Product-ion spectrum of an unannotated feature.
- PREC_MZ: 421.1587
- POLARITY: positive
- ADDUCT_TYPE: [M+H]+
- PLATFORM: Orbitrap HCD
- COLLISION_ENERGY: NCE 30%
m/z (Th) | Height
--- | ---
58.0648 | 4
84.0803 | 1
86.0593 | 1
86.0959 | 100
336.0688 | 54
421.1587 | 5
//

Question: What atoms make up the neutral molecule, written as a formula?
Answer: C24H24N2O3S
Question: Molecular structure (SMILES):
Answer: CCc1cc2c(=O)c(-c3nc4ccccc4s3)coc2c(CN2CCCCC2)c1O
Question: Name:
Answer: SZL P1-41
